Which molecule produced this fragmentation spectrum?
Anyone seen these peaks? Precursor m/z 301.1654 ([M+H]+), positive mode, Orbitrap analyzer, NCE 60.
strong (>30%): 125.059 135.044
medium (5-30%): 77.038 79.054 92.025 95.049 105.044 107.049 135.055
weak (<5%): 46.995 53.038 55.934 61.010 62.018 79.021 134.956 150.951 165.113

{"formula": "C16H20N4O2", "groups": "amide, methoxy, benzene ring", "smiles": "COc1cccc(C(=O)N2CCn3c(nnc3C(C)C)C2)c1", "name": "7-(3-METHOXYBENZOYL)-3-(PROPAN-2-YL)-5H,6H,7H,8H-[1,2,4]TRIAZOLO[4,3-A]PYRAZINE"}
